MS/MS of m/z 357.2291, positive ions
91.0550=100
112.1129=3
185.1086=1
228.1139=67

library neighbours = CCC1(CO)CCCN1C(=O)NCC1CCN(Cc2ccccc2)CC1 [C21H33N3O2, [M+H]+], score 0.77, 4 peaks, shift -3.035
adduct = [M+H]+
formula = C20H28N4O2
precursor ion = C20H29N4O2+
fragments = 228.1139 C13H14N3O+; 91.0550 C7H7+
diagnostic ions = 91.0550 = benzyl/tropylium
groups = alcohol, urea, benzene ring, imidazole
smiles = N(CCc1nccn1Cc1ccccc1)C(=O)N(CC(C)(C)O)C1CC1
instrument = Bruker timsTOF Pro 2
collision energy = 40 eV
ccs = 190.0
